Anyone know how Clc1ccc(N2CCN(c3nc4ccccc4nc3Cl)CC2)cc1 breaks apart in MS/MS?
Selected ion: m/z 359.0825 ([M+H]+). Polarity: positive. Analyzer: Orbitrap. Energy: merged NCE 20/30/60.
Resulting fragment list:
| m/z | intensité % |
| --- | --- |
| 118.0651 | 10 |
| 119.0729 | 20 |
| 129.0448 | 12 |
| 143.0605 | 4 |
| 147.0553 | 16 |
| 154.0418 | 10 |
| 170.0714 | 10 |
| 179.0373 | 3 |
| 180.0576 | 2 |
| 206.0481 | 100 |
| 359.0823 | 65 |
